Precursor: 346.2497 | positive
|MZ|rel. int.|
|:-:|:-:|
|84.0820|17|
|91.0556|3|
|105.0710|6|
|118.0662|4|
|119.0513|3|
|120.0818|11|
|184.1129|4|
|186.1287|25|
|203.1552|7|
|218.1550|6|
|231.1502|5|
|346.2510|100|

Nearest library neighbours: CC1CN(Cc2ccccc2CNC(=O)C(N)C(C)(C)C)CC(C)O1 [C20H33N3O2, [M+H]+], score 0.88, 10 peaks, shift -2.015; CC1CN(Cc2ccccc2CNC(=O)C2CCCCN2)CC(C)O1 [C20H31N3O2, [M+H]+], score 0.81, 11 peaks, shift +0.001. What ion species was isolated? [M+H]+. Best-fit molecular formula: C20H31N3O2. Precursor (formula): C20H32N3O2+. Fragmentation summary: 231.1502 C14H19N2O+, 218.1550 C14H20NO+, 203.1552 C13H19N2+, 186.1287 C13H16N+, 184.1129 C13H14N+, 120.0818 C8H10N+, 105.0710 C8H9+, 84.0820 C5H10N+. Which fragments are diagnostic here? 91.0556 = benzyl/tropylium. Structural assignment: CC1CN(Cc2ccccc2CNC(=O)C2(N)CCCC2)CC(C)O1. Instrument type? Bruker timsTOF Pro 2. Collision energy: stepped 20/40/60 eV. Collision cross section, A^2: 184.2.
